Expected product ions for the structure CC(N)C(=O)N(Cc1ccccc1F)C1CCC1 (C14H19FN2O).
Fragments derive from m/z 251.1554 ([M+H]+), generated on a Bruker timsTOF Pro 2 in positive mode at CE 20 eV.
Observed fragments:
[109.045, 172]
[126.072, 43]
[138.072, 28]
[152.088, 62]
[180.119, 999]
[251.156, 29]
